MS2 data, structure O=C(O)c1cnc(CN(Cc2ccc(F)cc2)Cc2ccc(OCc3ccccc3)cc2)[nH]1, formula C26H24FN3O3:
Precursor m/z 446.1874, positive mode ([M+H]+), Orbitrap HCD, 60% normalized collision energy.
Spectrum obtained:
dominant [over 30%]: [91.0540]
intermediate [5 to 30%]: [160.0871]
minor [up to 5%]: [148.0506; 134.0839; 178.0979]
